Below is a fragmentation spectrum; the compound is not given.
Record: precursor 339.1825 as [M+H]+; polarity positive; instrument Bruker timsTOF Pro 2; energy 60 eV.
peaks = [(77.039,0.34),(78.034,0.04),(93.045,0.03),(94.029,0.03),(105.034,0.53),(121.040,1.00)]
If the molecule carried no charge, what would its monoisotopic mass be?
338.1743
Give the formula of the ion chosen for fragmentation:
C19H23N4O2+
Key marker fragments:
105.034 = benzoyl; 77.039 = phenyl
Which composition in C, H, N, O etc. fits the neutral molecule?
C19H22N4O2
Functional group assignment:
amide, urea, benzene ring, pyridine, piperidine
Can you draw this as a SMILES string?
CN(C(=O)Nc1cccnc1)C1CCN(C(=O)c2ccccc2)CC1
Compound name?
3-(1-benzoylpiperidin-4-yl)-3-methyl-1-(pyridin-3-yl)urea
